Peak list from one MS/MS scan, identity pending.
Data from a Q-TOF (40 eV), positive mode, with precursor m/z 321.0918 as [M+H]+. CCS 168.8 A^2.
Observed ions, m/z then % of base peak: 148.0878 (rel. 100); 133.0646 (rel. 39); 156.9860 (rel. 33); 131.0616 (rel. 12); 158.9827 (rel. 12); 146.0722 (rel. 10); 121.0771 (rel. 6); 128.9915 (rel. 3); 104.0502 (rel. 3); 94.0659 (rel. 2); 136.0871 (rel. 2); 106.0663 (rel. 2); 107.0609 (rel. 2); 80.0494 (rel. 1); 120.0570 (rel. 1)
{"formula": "C15H14ClFN4O", "smiles": "Nc1ccc(C2CCCN2C(=O)c2ccc(F)cc2Cl)nn1"}
